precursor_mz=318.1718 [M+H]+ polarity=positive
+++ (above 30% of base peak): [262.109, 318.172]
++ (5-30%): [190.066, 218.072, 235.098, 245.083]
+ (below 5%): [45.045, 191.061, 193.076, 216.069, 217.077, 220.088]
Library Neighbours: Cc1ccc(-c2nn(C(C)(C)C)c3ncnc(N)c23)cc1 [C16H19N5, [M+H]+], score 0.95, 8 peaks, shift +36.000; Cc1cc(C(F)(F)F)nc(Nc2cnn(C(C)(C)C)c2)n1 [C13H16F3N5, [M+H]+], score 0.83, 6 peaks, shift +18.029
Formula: C19H19N5
Fragments: 262.109 C15H12N5+, 245.083 C15H9N4+
Neutral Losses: C4H8 (butene) to 262.109
Smiles: CC(C)(C)n1nc(-c2cccc3ccccc23)c2c(N)ncnc21
Instrument: Orbitrap ID-X
Collision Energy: NCE 20/30/45/60 merged
